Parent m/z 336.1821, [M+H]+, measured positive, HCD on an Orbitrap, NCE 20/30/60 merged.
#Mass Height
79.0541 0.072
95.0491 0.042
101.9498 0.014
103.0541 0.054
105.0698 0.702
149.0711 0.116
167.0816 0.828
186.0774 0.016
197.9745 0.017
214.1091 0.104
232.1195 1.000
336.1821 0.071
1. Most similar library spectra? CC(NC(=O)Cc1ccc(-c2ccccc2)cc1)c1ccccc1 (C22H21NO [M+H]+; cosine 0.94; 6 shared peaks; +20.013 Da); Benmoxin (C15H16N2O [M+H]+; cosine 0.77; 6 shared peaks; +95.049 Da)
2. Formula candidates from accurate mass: C19H21N5O (+0.6 ppm), C15H26FNO6 (+1.2 ppm), C16H30FNOS2 (-1.4 ppm); 14 CHNOPSFCl formulas within 5 ppm
3. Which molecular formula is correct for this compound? C19H21N5O
4. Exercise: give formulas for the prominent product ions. 232.1195 C11H14N5O+, 214.1091 C11H12N5+, 149.0711 C8H9N2O+, 105.0698 C8H9+, 103.0541 C8H7+, 79.0541 C6H7+
5. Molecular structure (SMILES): CC(c1ccccc1)n1ccc(NC(=O)c2n[nH]c3c2CCCC3)n1
